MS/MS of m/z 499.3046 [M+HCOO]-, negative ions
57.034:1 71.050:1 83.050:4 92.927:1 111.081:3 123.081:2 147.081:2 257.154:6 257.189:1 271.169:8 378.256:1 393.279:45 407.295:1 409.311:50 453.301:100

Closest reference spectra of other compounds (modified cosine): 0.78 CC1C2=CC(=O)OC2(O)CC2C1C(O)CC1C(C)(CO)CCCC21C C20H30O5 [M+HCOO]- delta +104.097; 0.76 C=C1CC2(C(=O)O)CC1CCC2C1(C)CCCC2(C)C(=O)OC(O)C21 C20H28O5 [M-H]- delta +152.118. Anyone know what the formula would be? C29H42O4. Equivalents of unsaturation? 9. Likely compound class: Lipids and lipid-like molecules / Steroids and steroid derivatives. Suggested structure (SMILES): C=C(CCC(C)C1CCC2C3=C(C(=O)CC21C)C1(C)CCC(=O)C(C)C1CC3)C(C)C(=O)O. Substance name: Antcin A. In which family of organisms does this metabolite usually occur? Polyporaceae. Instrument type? Orbitrap ID-X. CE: NCE 15/20/60 merged.
